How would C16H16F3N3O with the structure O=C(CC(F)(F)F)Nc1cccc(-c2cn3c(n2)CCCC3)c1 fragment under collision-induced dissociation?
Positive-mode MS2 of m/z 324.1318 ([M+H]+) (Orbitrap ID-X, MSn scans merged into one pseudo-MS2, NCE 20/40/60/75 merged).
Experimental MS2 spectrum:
131.060 53
185.107 55
186.115 265
197.108 81
198.066 63
212.118 69
213.126 219
240.114 156
282.086 60
283.093 73
304.126 51
324.132 999
